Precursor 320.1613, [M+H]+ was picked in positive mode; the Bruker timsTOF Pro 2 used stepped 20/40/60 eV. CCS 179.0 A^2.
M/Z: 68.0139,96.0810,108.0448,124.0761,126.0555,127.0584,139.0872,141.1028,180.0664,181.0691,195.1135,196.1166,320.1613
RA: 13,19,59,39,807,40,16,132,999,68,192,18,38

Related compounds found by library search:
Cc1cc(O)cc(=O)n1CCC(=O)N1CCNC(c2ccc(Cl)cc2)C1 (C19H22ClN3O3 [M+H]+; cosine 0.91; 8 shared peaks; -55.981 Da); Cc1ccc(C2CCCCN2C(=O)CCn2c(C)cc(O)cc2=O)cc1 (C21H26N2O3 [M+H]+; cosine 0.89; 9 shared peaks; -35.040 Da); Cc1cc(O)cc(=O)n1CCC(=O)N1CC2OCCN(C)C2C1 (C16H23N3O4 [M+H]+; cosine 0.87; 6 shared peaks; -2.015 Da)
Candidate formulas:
C17H17N7 (-1.6 ppm), C16H21N3O4 (+2.6 ppm), C15H26ClNO4 (-3.2 ppm), C12H25F3NO3P (+5.0 ppm), C16H24ClF2NO (+8.1 ppm); 30 CHNOPSFCl formulas within 10 ppm
Which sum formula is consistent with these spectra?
C16H21N3O4
Main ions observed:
195.1135 C10H15N2O2+, 180.0664 C9H10NO3+, 126.0555 C6H8NO2+
Substructures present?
amide; lactam; pyridine; piperidine
Putative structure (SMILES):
Cc1cc(O)cc(=O)n1CCC(=O)N1CCCC2C(=O)NCC21
